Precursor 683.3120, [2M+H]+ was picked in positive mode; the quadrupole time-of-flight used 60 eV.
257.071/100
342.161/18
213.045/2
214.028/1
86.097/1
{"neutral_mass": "341.1522", "formula": "C14H23N5O3S", "precursor_ion": "C28H47N10O6S2+", "smiles": "CN1CCN(C(=O)c2cc3n(n2)CCN(C)S3(=O)=O)C(C)(C)C1"}
